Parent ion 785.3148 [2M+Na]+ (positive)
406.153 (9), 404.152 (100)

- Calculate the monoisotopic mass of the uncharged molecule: 381.1623
- Molecular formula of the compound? C20H23N5OS
- How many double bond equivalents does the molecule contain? 12
- Instrument: Bruker timsTOF Pro 2
- CE: 20/40/60 eV combined
- CCS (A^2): 264.3
